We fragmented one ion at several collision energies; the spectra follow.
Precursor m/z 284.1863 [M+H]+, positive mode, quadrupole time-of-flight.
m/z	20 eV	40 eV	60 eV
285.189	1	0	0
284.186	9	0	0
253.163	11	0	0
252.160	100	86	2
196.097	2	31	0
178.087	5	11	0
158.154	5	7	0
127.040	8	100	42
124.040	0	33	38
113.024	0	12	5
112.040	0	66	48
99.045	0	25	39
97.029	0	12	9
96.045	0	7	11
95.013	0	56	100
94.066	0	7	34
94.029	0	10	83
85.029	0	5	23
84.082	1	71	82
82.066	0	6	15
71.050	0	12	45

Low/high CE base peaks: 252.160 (C14H22NO3+) / 95.013 (C5H3O2+).
{"fragments": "252.160 C14H22NO3+, 196.097 C10H14NO3+, 178.087 C10H12NO2+, 127.040 C6H7O3+, 124.040 C6H6NO2+, 113.024 C5H5O3+, 112.040 C5H6NO2+, 99.045 C5H7O2+", "formula": "C15H25NO4", "name": "methyl 2-[4-(2-methylpropoxy)piperidine-1-carbonyl]cyclopropane-1-carboxylate", "smiles": "COC(=O)C1CC1C(=O)N1CCC(OCC(C)C)CC1"}
